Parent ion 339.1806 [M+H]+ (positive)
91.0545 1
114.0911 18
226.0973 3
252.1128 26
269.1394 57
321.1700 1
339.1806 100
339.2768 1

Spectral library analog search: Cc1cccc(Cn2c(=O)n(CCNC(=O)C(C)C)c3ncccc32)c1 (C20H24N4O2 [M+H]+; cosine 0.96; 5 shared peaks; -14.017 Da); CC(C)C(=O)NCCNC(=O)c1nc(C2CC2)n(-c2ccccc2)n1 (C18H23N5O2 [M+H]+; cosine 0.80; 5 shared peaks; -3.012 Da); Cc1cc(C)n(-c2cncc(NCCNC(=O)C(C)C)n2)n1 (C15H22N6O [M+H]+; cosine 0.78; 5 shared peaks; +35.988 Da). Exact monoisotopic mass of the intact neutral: 338.1743. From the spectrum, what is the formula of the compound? C19H22N4O2. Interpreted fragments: 269.1394 C15H17N4O+; 252.1128 C15H14N3O+; 226.0973 C13H12N3O+; 114.0911 C6H12NO+. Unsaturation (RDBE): 11. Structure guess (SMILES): c1cccc(Cn2c(=O)n(CCNC(=O)CCC)c3ncccc32)c1. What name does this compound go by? N-(2-{1-BENZYL-2-OXO-1H,2H,3H-IMIDAZO[4,5-B]PYRIDIN-3-YL}ETHYL)BUTANAMIDE. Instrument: Orbitrap ID-X. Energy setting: NCE 20.
